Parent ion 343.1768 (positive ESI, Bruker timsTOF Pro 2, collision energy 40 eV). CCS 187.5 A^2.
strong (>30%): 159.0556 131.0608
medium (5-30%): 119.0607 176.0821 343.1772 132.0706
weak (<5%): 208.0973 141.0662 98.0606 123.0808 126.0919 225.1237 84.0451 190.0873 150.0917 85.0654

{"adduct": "[M+H]+", "candidate_formulas": "C10H24ClFN8O2 (+0.1 ppm), C18H22N4O3 (+1.0 ppm), C14H27FO8 (+1.5 ppm), C12H28Cl2N6O (-1.9 ppm); 49 CHNOPSFCl formulas within 10 ppm", "formula": "C18H22N4O3", "fragments": "208.0973 C11H14NO3+; 176.0821 C9H10N3O+; 159.0556 C9H7N2O+; 141.0662 C6H9N2O2+; 131.0608 C8H7N2+; 123.0808 C8H11O+; 119.0607 C7H7N2+; 98.0606 C5H8NO+", "smiles": "O=C(Cn1cnc2ccccc21)NC1CCC(=O)NC1C1CCCO1"}
